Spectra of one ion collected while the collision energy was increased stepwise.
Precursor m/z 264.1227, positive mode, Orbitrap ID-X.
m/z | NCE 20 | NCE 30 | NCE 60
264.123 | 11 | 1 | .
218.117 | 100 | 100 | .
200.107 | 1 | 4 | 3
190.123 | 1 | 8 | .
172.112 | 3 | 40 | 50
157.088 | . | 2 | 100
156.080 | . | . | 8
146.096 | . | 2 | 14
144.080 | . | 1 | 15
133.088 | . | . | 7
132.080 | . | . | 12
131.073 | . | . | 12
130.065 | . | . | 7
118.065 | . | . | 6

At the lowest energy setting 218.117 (C13H16NO2+) is the base peak; at the highest, 157.088 (C11H11N+) is.
Adduct: [M+H]+. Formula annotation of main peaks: 218.117 C13H16NO2+; 172.112 C12H14N+; 157.088 C11H11N+; 146.096 C10H12N+; 144.080 C10H10N+; 132.080 C9H10N+; 131.073 C9H9N+. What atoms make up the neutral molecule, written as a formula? C14H17NO4. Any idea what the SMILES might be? CC(O)(CN1C(=O)C(C)(C)c2ccccc21)C(=O)O.
